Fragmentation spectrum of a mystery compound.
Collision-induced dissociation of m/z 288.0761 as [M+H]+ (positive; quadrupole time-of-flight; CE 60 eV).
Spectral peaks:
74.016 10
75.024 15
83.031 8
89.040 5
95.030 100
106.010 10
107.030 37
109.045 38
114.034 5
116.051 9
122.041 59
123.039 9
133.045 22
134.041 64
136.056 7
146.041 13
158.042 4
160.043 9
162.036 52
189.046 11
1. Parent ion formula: C12H10F4N3O+
2. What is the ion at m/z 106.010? C3H2F2NO+
3. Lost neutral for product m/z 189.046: C2H4F3N
4. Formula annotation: C12H9F4N3O
5. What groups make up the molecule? amide; benzene ring; pyrazole; trifluoromethyl; aryl fluoride
6. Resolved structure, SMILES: O=C(NCC(F)(F)F)c1c[nH]nc1-c1ccc(F)cc1
